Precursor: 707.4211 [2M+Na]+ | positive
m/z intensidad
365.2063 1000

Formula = C18H26N6O
Instrument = Bruker timsTOF Pro 2
Collision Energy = 20/40/60 eV combined
Ccs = 272.6
